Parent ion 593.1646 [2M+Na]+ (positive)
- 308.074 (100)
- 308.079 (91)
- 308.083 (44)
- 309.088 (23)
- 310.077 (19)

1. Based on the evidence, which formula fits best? C12H16ClN3O3
2. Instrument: Bruker timsTOF Pro 2
3. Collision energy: 20 eV
4. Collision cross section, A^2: 237.8
